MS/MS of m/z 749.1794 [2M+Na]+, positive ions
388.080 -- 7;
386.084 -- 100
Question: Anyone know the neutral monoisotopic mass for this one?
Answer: 363.0941
Question: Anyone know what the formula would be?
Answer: C18H18FNO4S
Question: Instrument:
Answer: Bruker timsTOF Pro 2
Question: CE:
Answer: 20/40/60 eV combined
Question: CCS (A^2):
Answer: 257.7
